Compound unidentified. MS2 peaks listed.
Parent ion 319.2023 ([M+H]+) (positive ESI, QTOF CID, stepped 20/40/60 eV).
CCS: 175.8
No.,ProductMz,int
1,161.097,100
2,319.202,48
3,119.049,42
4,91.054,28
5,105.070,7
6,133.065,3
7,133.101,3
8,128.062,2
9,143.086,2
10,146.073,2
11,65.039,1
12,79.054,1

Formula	C18H26N2O3
Groups	amide; alcohol; tertiary amine; benzene ring; piperidine
Smiles	CC1(C)Cc2cccc(CN3CCC(C(O)C(N)=O)CC3)c2O1
